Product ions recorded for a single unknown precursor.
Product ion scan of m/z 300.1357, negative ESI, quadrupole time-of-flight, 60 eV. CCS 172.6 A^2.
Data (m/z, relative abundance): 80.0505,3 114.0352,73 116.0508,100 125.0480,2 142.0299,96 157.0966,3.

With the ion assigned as [M-H]-, the free molecule has mass 300.1357 + 1.0073 = 301.1430.
Of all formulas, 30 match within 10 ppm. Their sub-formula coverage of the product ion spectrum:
C16H19N3O3 +1.1 ppm, 100%
C14H16FN7 -7.1 ppm, 98%
C16H19F4N -7.9 ppm, 98%
Unlike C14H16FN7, C16H19N3O3 can explain m/z 157.0966, namely as C7H13N2O2-.
Formula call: C16H19N3O3 | +1.1 ppm | RDBE 9
How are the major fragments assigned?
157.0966 C7H13N2O2-, loss of C9H5NO
142.0299 C9H4NO-, loss of C7H14N2O2
116.0508 C8H6N-, loss of C8H12N2O3
114.0352 C8H4N-, loss of C8H14N2O3
80.0505 C5H6N-, loss of C11H12N2O3
Annotation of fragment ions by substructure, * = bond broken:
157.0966 *N1CCCC1(COC)C(N)=O
142.0299 *C(=O)Cc1ccc(C#N)cc1
116.0508 *Cc1ccc(C#N)cc1
114.0352 *Cc1ccc(C#N)cc1
Match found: C16H19N3O3 / COCC1(C(N)=O)CCCN1C(=O)Cc1ccc(C#N)cc1
Because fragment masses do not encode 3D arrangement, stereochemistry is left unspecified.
